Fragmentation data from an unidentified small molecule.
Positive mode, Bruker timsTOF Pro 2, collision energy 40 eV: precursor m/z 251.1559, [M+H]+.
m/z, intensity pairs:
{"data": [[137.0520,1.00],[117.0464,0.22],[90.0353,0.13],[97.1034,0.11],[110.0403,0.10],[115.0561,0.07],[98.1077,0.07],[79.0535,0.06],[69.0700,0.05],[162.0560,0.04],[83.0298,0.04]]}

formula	C14H19FN2O
groups	alcohol; aniline nitrogen; nitrile; benzene ring; aryl fluoride
smiles	CCC(CC(C)CO)Nc1ccc(C#N)cc1F
